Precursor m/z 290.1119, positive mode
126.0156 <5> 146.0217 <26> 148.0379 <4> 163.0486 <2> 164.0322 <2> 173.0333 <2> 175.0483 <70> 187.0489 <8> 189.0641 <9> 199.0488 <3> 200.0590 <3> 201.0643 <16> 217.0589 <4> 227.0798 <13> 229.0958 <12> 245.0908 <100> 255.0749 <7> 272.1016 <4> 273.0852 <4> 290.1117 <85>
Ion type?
[M+H]+
Identify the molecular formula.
C12H14F3N3O2
Report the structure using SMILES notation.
NC(=O)C1(O)CCCN(c2cc(C(F)(F)F)ccn2)C1
Substance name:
3-hydroxy-1-[4-(trifluoromethyl)pyridin-2-yl]piperidine-3-carboxamide
MS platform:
Bruker timsTOF Pro 2
CE:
stepped 20/40/60 eV
Collision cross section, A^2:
157.5
